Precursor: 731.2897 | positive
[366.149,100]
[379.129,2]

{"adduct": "[2M+H]+", "neutral_mass": "365.1409", "formula": "C17H23N3O4S", "instrument": "Bruker timsTOF Pro 2", "collision_energy": "20 eV", "ccs": "257.4"}
